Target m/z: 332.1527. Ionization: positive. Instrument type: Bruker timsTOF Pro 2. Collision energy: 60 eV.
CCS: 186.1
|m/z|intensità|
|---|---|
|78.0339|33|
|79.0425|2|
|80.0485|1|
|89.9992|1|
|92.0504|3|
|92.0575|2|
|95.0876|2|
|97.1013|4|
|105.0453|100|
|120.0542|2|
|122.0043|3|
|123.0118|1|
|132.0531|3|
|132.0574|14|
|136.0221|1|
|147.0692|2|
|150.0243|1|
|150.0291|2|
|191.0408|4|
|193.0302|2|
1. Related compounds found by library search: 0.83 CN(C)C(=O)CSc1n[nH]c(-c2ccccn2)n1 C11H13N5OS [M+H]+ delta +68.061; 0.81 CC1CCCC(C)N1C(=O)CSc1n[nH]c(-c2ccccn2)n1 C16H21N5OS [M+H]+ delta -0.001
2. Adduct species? [M+H]+
3. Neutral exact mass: 331.1467
4. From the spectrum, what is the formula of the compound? C16H21N5OS
5. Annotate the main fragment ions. 97.1013 C7H13+, 92.0504 C6H6N+, 78.0339 C5H4N+
6. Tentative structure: CC1CCCCC1NC(=O)CSc1n[nH]c(-c2ccccn2)n1
